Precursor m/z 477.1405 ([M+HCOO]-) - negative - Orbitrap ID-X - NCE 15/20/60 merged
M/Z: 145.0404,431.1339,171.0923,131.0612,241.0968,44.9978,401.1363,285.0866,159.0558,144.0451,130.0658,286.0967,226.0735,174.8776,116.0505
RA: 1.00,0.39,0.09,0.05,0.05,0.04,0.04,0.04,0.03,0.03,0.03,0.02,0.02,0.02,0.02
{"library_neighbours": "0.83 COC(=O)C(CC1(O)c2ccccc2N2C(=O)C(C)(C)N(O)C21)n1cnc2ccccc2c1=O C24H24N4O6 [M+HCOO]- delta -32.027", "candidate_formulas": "C18H20F4N4O4 (+0.5 ppm), C23H20N4O5 (-2.5 ppm), C12H26Cl2N8O5 (+4.6 ppm); 116 CHNOPSFCl formulas within 5 ppm", "formula": "C23H20N4O5", "fragments": "431.1339 C23H19N4O5-, 171.0923 C11H11N2-, 145.0404 C8H5N2O-", "class": "Carboxylic acids and derivatives / Amino acids, peptides, and analogues", "np_class": "Alkaloids; Anthranilic acid alkaloids; Quinazoline alkaloids", "smiles": "C1C(n2cnc3ccccc3c2=O)C(=O)OC12c1ccccc1N1C(=O)C(C)(C)N(O)C12", "name": "Tryptoquivaline G"}
